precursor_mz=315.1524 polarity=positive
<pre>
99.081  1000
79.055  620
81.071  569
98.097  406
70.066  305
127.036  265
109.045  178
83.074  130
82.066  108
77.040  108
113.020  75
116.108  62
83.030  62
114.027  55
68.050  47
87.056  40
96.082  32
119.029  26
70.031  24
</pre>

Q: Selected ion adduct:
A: [M+H]+
Q: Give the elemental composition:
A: C15H20F2N2O3
Q: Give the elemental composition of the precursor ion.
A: C15H21F2N2O3+
Q: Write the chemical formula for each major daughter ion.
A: 127.036 C7H5F2+; 113.020 C6H3F2+; 99.081 C6H11O+; 98.097 C6H12N+; 83.074 C5H9N+; 82.066 C5H8N+; 81.071 C6H9+; 70.066 C4H8N+
Q: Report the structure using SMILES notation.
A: CC(NC(=O)NCCOc1ccc(F)c(F)c1)C1CCCO1
Q: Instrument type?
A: Bruker timsTOF Pro 2
Q: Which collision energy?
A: 60 eV
Q: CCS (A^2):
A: 170.8
